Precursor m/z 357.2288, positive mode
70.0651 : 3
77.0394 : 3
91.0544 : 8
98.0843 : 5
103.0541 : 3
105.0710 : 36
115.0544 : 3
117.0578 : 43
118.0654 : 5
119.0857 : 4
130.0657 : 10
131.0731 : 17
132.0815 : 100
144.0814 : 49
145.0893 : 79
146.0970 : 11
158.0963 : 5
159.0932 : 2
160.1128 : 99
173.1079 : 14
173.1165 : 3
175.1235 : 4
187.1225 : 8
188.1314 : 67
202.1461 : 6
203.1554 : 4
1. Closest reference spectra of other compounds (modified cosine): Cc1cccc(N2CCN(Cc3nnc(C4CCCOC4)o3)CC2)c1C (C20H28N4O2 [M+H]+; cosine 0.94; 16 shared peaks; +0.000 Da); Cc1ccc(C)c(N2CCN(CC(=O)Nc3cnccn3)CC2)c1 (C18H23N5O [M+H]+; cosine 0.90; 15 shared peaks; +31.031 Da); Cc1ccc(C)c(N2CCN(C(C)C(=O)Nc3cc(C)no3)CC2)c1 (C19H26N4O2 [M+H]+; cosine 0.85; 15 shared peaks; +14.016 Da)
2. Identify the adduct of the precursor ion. [M+H]+
3. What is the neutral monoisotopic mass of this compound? 356.2212
4. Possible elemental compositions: C20H28N4O2 (+0.8 ppm), C16H34ClFN2O3 (-7.5 ppm), C18H27F3N4 (+7.7 ppm); 33 CHNOPSFCl formulas within 10 ppm
5. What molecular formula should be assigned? C20H28N4O2
6. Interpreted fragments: 188.1314 C12H16N2+, 160.1128 C11H14N+, 145.0893 C10H11N+, 144.0814 C10H10N+, 132.0815 C9H10N+, 131.0731 C9H9N+, 117.0578 C8H7N+, 105.0710 C8H9+
7. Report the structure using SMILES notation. Cc1cccc(C)c1N1CCN(Cc2nnc(C3CCCOC3)o2)CC1
8. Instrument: Bruker timsTOF Pro 2
9. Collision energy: 60 eV
10. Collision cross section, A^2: 188.6
